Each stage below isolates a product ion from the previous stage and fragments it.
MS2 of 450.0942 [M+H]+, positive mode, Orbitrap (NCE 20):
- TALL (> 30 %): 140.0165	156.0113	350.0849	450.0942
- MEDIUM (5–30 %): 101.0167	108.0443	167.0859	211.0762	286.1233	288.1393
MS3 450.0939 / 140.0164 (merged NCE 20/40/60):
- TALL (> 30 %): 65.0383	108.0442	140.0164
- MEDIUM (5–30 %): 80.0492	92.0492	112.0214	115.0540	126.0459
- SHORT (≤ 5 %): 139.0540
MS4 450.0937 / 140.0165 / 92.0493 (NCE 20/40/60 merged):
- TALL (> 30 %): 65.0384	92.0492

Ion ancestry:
C23H20N3O3S2+, minus C17H14N2O2S gives C6H6NOS+, minus OS gives C6H6N+
FORMULA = C23H19N3O3S2
SMILES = O=C(Nc1ccc(S(=O)(=O)Nc2nccs2)cc1)C(c1ccccc1)c1ccccc1
